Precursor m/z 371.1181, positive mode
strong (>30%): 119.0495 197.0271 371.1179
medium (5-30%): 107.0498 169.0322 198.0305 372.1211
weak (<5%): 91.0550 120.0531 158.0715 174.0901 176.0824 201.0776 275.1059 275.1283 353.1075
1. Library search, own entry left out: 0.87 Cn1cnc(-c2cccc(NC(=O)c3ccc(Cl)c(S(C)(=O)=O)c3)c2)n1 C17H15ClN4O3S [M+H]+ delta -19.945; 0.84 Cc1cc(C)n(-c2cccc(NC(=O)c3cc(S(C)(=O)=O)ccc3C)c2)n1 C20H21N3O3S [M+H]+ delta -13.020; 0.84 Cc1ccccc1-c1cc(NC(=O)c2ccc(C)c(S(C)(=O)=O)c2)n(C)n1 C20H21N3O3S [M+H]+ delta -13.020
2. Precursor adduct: [M+H]+
3. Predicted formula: C18H18N4O3S
4. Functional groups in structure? amide, sulfone, benzene ring
5. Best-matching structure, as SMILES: Cc1nc(-c2cccc(NC(=O)c3cc(S(C)(=O)=O)ccc3C)c2)n[nH]1
6. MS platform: Bruker timsTOF Pro 2
7. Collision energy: 40 eV
8. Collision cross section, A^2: 181.8
